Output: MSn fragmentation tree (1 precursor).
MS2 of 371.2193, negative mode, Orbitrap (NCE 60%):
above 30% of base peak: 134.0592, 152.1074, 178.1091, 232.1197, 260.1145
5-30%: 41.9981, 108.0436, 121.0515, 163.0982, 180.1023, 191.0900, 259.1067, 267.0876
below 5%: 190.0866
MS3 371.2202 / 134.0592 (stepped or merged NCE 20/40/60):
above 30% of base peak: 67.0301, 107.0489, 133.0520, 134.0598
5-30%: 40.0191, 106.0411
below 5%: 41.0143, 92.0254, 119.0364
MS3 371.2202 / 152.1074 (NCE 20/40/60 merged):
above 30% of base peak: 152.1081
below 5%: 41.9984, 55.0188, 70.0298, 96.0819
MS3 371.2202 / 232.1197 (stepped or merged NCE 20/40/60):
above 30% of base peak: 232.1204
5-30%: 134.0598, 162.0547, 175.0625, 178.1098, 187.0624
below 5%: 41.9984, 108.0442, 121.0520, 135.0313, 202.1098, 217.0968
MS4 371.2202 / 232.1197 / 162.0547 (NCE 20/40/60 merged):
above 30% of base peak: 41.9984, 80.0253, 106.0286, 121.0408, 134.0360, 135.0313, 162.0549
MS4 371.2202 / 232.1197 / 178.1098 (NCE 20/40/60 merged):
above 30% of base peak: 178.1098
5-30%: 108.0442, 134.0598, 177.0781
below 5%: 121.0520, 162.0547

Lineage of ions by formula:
C19H27N6O2-, minus C13H21N2O2 gives C6H6N4-
C19H27N6O2-, minus C10H13N5O gives C9H14NO-
C19H27N6O2-, minus C8H13NO gives C11H14N5O-, minus C4H8N gives C7H6N4O-
C19H27N6O2-, minus C8H13NO gives C11H14N5O-, minus C3H2O gives C8H12N5-
Adduct: [M-H]-
Formula: C19H28N6O2
Smiles: O=C(Nc1cnc(N2CCNCC2)nc1)C1CC(=O)N(C2CCCCC2)C1
Name: 1-cyclohexyl-5-oxo-N-[2-(piperazin-1-yl)pyrimidin-5-yl]pyrrolidine-3-carboxamide
